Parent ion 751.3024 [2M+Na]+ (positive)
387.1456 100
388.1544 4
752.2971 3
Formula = C17H24N4O3S
Instrument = Bruker timsTOF Pro 2
Collision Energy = 20 eV
Ccs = 262.6
